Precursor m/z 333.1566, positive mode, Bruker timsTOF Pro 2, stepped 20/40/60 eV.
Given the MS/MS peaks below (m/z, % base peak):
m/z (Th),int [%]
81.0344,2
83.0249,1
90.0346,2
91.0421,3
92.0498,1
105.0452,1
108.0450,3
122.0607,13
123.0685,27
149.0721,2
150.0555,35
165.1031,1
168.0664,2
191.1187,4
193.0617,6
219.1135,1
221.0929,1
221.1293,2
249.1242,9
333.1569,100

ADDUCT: [M+H]+
NEUTRAL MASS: 332.1485
PRECURSOR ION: C16H21N4O4+
FORMULA: C16H20N4O4
SMILES: COc1cc(C(=O)N2CCOC(C)C2c2nc(C)no2)cc(C)n1
NAME: (2R,3S)-4-(2-methoxy-6-methylpyridine-4-carbonyl)-2-methyl-3-(3-methyl-1,2,4-oxadiazol-5-yl)morpholine
